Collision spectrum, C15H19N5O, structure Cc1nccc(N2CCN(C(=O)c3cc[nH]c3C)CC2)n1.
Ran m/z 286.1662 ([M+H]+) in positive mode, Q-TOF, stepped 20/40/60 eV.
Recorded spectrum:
strong (>30%): 108.045 179.129 286.167
medium (5-30%): 80.050 136.087 177.103
weak (<5%): 95.061 106.066 109.077 110.072
Collision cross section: 172.7
